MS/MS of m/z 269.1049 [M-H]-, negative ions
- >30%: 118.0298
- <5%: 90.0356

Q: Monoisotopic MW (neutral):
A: 270.1117
Q: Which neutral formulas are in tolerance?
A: C11H23FO2S2 (-0.6 ppm), C14H14N4O2 (+1.9 ppm), C13H18O6 (+6.8 ppm); 22 CHNOPSFCl formulas within 10 ppm
Q: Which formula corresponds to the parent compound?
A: C14H14N4O2
Q: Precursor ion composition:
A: C14H13N4O2-
Q: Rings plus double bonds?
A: 10
Q: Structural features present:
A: amide, nitrile, benzene ring, pyrazole
Q: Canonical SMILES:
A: Cc1n[nH]c(C)c1NC(=O)COc1ccccc1C#N
Q: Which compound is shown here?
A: 2-(2-cyanophenoxy)-N-(3,5-dimethyl-1H-pyrazol-4-yl)acetamide
Q: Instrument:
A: Bruker timsTOF Pro 2
Q: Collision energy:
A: 20/40/60 eV combined
Q: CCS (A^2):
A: 165.2
